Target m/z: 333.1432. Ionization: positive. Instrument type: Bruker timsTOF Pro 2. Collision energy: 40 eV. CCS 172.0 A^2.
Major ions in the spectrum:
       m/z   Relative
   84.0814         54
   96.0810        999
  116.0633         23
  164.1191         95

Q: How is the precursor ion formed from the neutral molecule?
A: [M+Na]+
Q: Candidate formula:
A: C16H18N6O
Q: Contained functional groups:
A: tertiary amine; pyridine; pyrrolidine; pyrazole
Q: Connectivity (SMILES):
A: c1ccc(-c2noc(CN3CCCC3Cn3cccn3)n2)nc1
Q: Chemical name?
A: 2-[5-({2-[(1H-pyrazol-1-yl)methyl]pyrrolidin-1-yl}methyl)-1,2,4-oxadiazol-3-yl]pyridine
